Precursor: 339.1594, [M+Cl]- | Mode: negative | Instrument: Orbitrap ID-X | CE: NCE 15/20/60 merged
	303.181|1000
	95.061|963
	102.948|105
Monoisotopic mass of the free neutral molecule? 304.1899. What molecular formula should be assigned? C16H24N4O2. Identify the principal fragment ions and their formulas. 303.181 C16H23N4O2-. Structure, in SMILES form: CCc1cc(=O)n(CC(=O)NCCC2=CCCCC2)c(N)n1.
